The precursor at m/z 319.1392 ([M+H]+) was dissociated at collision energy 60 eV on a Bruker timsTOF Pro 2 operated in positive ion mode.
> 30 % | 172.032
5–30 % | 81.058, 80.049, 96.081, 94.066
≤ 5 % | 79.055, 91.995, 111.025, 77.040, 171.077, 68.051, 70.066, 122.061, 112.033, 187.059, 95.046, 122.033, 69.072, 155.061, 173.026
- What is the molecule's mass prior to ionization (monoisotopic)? 318.1304
- Formula, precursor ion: C13H18F3N4O2+
- Anyone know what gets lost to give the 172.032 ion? C7H14FNO
- Neutral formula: C13H17F3N4O2
- How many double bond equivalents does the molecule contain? 6
- Detected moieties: methoxy; urea; pyrazole; trifluoromethyl
- What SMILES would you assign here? COCC1=CCN(C(=O)Nc2cn(C)nc2C(F)(F)F)CC1
